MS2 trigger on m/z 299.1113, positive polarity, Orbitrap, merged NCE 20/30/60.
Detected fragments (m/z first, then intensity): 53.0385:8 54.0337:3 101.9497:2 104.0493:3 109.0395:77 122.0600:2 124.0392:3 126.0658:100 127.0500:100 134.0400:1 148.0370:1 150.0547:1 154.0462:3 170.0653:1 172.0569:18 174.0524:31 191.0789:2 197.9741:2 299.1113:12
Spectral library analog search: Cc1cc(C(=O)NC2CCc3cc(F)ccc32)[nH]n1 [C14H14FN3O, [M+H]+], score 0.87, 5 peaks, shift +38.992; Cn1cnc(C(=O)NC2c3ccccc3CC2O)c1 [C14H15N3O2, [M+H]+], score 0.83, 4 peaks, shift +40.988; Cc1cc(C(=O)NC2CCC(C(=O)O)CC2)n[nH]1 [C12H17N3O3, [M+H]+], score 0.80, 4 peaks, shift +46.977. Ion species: [M+H]+. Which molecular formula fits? C13H13F3N4O. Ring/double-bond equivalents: 8. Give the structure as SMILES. Cc1cc(C(=O)NC(C)c2ccc(C(F)(F)F)nc2)n[nH]1.
